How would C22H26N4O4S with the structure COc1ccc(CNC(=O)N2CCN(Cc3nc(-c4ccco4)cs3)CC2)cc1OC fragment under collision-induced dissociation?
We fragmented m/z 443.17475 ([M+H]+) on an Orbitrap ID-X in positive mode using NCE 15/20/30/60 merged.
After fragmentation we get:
56.04915(5) [C3H6N+] / 70.06473(6) [C4H8N+] /
99.09126(64) [C5H11N2+] / 151.07508(36) [C9H11O2+] /
164.01615(5) [C8H6NOS+] / 250.10078(100) [C12H16N3OS+] /
282.12407(2)
